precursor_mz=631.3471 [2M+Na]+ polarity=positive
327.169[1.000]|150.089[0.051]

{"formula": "C17H24N2O3", "precursor_ion": "C34H48N4NaO6+", "smiles": "COC(CNC(=O)N1C2CCC1C(CO)C2)c1ccccc1", "instrument": "Bruker timsTOF Pro 2", "collision_energy": "60 eV", "ccs": "247.5"}
